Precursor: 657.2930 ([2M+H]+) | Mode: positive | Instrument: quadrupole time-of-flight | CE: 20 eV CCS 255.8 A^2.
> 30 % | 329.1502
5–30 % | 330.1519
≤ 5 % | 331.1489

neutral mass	328.1423
formula	C18H20N2O4
